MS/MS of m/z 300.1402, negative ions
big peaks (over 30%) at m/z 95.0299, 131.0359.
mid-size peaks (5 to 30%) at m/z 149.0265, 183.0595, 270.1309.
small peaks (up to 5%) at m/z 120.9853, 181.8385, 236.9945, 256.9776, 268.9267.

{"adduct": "[M-H]-", "formula": "C18H20FNO2", "smiles": "CCC(CO)C(=O)NC(c1ccccc1)c1ccc(F)cc1", "instrument": "Bruker timsTOF Pro 2", "collision_energy": "40 eV", "ccs": "194.4"}
